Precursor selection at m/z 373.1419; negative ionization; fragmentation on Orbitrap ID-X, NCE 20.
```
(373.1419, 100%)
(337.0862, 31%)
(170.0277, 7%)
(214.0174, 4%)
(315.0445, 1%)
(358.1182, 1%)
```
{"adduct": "[M-H]-", "formula": "C20H18N6O2", "groups": "amide; methoxy; benzene ring; pyridine; pyrazole", "smiles": "COc1cccc(-c2cc(NC(=O)c3cccc(-n4cccn4)n3)n(C)n2)c1"}
